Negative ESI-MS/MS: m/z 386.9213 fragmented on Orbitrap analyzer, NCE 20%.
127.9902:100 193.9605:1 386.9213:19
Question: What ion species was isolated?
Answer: [M-H]-
Question: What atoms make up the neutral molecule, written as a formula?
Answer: C13H10BrClN2O3S
Question: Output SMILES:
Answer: O=C(Cc1ccc(Br)cc1)NS(=O)(=O)c1ccc(Cl)cn1
